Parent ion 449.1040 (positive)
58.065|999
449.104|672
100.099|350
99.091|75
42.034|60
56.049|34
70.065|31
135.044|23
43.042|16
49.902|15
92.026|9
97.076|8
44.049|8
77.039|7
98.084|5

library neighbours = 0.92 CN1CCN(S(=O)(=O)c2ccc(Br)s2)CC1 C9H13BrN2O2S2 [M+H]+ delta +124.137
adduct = [M+H]+
neutral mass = 448.0972
candidate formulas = C20H20F4O5S (-0.1 ppm), C20H21ClN4O4S (-1.1 ppm), C29H12N4O2 (+1.6 ppm); 175 CHNOPSFCl formulas within 5 ppm
formula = C20H21ClN4O4S
fragments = 100.099 C5H12N2+, 99.091 C5H11N2+, 58.065 C3H8N+, 56.049 C3H6N+, 42.034 C2H4N+
rdbe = 12
smiles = COc1ccc(-c2nnc(-c3cc(S(=O)(=O)N4CCN(C)CC4)ccc3Cl)o2)cc1
name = 1-{4-CHLORO-3-[5-(4-METHOXYPHENYL)-1,3,4-OXADIAZOL-2-YL]BENZENESULFONYL}-4-METHYLPIPERAZINE
instrument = Orbitrap ID-X, MSn scans merged into one pseudo-MS2
collision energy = NCE 20/40/45/60 merged
